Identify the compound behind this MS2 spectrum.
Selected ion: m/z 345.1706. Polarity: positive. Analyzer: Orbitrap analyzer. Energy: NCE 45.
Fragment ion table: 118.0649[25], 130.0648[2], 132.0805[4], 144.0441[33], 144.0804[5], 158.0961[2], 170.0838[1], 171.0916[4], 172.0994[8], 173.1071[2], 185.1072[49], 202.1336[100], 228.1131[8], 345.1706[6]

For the [M+H]+ case the neutral comes to 345.1706 - 1.0073 = 344.1633 Da.
27 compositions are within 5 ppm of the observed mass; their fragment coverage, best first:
C11H18F2N10O 0.0 ppm, 100%
C21H20N4O -1.1 ppm, 100%
C18H21FN4O2 -4.4 ppm, 100%
C16H20F4N4 +2.7 ppm, 83%
C14H17FN10 +3.4 ppm, 83%
Equal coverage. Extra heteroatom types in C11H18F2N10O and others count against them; C21H20N4O stands (-1.1 ppm, RDBE 14).
Fragment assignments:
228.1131 C13H14N3O+, loss of C8H7N
202.1336 C12H16N3+, loss of C9H5NO
185.1072 C12H13N2+, loss of C9H8N2O
172.0994 C11H12N2+, loss of C10H9N2O
171.0916 C11H11N2+, loss of C10H10N2O
144.0441 C9H6NO+, loss of C12H15N3
132.0805 C9H10N+, loss of C12H11N3O
118.0649 C8H8N+, loss of C13H13N3O
Match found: C21H20N4O / Cn1nccc1-c1ccc(CCNC(=O)c2cc3ccccc3[nH]2)cc1
